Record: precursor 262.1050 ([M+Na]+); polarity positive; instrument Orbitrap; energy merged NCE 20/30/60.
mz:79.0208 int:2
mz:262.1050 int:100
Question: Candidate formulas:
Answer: C12H17NO4 (+0.1 ppm), C7H18ClN5O2 (+3.7 ppm), C6H18N5O3P (+4.4 ppm), C9H18FNO5 (-4.7 ppm); 5 CHNOPSFCl formulas within 5 ppm
Question: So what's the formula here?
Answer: C12H17NO4
Question: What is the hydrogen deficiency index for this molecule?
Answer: 5
